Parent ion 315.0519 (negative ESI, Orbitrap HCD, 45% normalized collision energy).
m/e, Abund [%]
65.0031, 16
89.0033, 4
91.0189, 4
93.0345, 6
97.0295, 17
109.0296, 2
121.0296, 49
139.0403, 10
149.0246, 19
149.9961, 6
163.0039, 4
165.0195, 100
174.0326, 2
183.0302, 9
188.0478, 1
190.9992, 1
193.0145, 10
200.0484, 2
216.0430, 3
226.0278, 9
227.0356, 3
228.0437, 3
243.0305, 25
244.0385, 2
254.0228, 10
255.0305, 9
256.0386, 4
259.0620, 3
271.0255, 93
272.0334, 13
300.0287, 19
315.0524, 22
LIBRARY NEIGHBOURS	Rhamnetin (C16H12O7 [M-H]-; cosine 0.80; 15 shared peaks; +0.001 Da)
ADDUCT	[M-H]-
CANDIDATE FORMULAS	C9H12N6O5S (+0.6 ppm), C8H14ClFN4O6 (+1.9 ppm), C16H12O7 (+2.8 ppm); 40 CHNOPSFCl formulas within 5 ppm
FORMULA	C16H12O7
NP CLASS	Shikimates and Phenylpropanoids / Flavonoids / Flavonols
SMILES	COc1cc(O)cc2oc(-c3ccc(O)c(O)c3)c(O)c(=O)c12
NAME	Azaleatin
REPORTED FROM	Rhododendron luteum, Rhododendron dauricum and others
